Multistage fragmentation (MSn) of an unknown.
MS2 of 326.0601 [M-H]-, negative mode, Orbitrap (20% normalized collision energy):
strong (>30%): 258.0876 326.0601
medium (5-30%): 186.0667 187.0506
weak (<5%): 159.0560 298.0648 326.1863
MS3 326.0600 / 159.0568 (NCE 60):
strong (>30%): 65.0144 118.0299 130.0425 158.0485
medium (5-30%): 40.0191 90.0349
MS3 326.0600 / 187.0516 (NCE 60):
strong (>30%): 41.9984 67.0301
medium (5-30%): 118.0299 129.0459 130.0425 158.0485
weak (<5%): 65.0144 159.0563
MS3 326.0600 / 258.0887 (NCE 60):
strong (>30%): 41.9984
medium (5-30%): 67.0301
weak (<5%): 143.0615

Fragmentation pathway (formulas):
C16H12N3O3S-, minus C7H5NO2S gives C9H7N2O-
C16H12N3O3S-, minus C6H5NOS gives C10H7N2O2-
Write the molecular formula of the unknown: C16H13N3O3S. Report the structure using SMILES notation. O=C(NCc1ccsc1)c1cc(-c2ccc3c(c2)OCO3)n[nH]1.
